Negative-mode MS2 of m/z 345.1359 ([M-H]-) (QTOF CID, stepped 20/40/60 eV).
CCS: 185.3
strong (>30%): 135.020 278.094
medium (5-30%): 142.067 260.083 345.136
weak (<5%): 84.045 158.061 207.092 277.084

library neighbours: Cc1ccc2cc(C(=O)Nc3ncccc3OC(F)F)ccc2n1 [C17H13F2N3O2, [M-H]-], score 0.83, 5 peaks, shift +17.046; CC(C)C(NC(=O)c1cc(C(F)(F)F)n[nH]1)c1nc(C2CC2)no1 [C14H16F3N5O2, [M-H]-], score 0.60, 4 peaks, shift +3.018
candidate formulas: C20H18N4O2 (+0.6 ppm), C9H23FN6O5S (-0.8 ppm), C10H19FN10OS (-4.7 ppm), C10H25ClFN6O2P (-5.0 ppm), C16H14N10 (+8.3 ppm); 72 CHNOPSFCl formulas within 10 ppm
formula: C20H18N4O2
precursor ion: C20H17N4O2-
rdbe: 14
groups: amide; nitrile; benzene ring; pyridine
smiles: Cc1cc(C(=O)Nc2ncccc2OCCCC#N)c2ccccc2n1
name: N-[3-(3-cyanopropoxy)pyridin-2-yl]-2-methylquinoline-4-carboxamide
